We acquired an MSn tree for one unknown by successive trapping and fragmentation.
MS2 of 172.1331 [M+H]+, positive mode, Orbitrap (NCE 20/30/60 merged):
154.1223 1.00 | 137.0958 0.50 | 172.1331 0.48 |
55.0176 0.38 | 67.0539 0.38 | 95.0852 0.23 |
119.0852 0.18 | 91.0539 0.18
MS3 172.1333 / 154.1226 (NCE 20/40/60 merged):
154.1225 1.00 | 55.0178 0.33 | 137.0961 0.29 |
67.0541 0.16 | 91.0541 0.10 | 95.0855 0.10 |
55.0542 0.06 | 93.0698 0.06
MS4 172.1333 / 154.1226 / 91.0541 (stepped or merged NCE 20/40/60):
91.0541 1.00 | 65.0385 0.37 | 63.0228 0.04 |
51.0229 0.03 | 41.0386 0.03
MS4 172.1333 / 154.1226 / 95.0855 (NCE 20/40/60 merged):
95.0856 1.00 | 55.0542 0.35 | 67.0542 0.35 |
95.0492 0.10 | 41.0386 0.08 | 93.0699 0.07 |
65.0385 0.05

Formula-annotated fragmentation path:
C9H18NO2+, minus H2O gives C9H16NO+, minus C2H9NO gives C7H7+
C9H18NO2+, minus H2O gives C9H16NO+, minus C2H5NO gives C7H11+
Formula	C9H17NO2
Name	gabapentin
Smiles	NCC1(CC(=O)O)CCCCC1
